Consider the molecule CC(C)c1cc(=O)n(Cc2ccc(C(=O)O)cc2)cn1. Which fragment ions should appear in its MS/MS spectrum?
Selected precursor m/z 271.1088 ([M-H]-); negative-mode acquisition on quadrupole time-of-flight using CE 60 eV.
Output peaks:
**+++ (>30%)** 137.0720	122.0485
**++ (5-30%)** 121.0405
**+ (<5%)** 95.0248
Collision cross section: 177.2
